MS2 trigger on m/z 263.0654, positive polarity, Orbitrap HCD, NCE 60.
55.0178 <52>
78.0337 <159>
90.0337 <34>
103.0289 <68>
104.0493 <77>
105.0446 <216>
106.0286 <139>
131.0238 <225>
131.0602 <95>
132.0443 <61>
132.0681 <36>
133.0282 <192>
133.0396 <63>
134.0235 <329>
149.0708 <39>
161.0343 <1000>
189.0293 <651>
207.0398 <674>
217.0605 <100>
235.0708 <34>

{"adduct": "[M+H]+", "neutral_mass": "262.0590", "formula": "C12H10N2O5", "fragments": "235.0708 C11H11N2O4+; 217.0605 C11H9N2O3+; 207.0398 C9H7N2O4+; 189.0293 C9H5N2O3+; 161.0343 C8H5N2O2+", "rdbe": "9", "smiles": "CCn1nc(C(=O)O)c(=O)c2cc3c(cc21)OCO3", "name": "cinoxacin"}
